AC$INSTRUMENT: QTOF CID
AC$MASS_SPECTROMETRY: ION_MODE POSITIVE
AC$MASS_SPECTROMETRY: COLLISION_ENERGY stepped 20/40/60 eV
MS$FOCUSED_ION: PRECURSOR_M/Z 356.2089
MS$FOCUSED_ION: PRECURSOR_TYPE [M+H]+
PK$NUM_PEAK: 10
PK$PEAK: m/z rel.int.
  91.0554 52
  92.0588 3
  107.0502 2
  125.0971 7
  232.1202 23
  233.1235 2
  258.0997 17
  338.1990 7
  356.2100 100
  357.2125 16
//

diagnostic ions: 91.0554 = benzyl/tropylium
formula: C19H25N5O2
rdbe: 10
smiles: CC1(C)C(C(=O)Nc2ncn(CC(=O)NCc3ccccc3)n2)C1(C)C
name: N-{1-[(benzylcarbamoyl)methyl]-1H-1,2,4-triazol-3-yl}-2,2,3,3-tetramethylcyclopropane-1-carboxamide
